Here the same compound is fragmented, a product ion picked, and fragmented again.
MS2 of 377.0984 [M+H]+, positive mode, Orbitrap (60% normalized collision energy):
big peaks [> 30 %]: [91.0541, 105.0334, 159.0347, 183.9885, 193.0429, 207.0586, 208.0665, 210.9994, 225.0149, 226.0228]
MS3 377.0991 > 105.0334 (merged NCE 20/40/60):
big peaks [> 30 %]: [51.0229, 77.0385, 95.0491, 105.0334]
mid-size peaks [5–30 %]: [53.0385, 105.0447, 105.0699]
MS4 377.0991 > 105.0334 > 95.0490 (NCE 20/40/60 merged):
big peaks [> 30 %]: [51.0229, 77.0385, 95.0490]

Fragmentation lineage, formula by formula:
C18H21N2O3S2+ -(C11H16N2O2S2)-> C7H5O+
1. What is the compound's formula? C18H20N2O3S2
2. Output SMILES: O=C(CSc1nc2c(c(=O)n1CCOC)SC(C)C2)c1ccccc1
